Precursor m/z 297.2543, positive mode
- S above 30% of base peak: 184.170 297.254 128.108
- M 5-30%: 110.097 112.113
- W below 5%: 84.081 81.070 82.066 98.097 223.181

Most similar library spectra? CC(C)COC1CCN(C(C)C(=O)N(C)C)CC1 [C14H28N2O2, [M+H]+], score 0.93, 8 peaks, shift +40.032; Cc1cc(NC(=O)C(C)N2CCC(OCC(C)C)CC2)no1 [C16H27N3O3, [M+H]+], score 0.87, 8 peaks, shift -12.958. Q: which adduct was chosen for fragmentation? [M+H]+. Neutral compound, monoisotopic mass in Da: 296.2464. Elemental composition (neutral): C17H32N2O2. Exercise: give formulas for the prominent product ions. 184.170 C11H22NO+, 128.108 C7H14NO+, 112.113 C7H14N+, 110.097 C7H12N+, 84.081 C5H10N+. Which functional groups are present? amide, tertiary amine, piperidine. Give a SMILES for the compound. CC(C)COC1CCN(C(C)C(=O)N2CCCCC2)CC1. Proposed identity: 2-[4-(2-methylpropoxy)piperidin-1-yl]-1-(piperidin-1-yl)propan-1-one. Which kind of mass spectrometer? Bruker timsTOF Pro 2. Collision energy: stepped 20/40/60 eV. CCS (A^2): 179.6.
